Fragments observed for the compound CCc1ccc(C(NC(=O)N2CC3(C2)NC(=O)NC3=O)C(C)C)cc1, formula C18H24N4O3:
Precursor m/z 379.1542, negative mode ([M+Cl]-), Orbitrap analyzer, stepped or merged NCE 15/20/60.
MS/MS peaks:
strong (>30%): 111.0194 [C4H3N2O2-] 140.0459 [C5H6N3O2-] 343.1773 [C18H23N4O3-]
medium (5-30%): 41.9980 [CNO-]
weak (<5%): 44.9976
